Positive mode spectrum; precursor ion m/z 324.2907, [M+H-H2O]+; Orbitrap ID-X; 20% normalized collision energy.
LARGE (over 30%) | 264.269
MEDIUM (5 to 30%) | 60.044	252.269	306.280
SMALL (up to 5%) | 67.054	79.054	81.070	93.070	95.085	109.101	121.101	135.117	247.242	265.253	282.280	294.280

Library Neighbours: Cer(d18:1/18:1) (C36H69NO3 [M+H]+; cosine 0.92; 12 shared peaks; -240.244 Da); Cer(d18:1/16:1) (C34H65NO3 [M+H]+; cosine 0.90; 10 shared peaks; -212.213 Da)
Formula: C20H39NO3
Fragments: 306.280 C20H36NO+; 264.269 C18H34N+; 252.269 C17H34N+; 121.101 C9H13+; 60.044 C2H6NO+
Diagnostic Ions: 264.269 = d18:1 sphingoid base
Groups: amide; alcohol; long alkyl chain
Smiles: CCCCCCCCCCCCCC=CC(O)C(CO)NC(C)=O
Name: N-acetylsphingosine
